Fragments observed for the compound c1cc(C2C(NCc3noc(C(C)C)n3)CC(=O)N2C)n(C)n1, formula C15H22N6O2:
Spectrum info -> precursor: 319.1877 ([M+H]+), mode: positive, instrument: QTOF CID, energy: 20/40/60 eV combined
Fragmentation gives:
[95.0616, 100], [109.0771, 8], [119.0612, 16], [121.0762, 24], [125.0724, 9], [133.0741, 27], [134.0730, 16], [148.0877, 33], [150.1035, 15], [164.0831, 14], [167.0937, 7], [176.0843, 78], [178.0983, 22], [194.0939, 29], [207.1249, 85], [218.1041, 11], [237.1357, 9], [249.1465, 8], [288.1466, 64], [319.1888, 36]
